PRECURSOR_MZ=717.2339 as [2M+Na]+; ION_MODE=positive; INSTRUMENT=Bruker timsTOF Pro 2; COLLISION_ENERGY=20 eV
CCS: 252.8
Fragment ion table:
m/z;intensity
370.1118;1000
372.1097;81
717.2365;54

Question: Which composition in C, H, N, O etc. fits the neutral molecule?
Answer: C16H18FN5OS
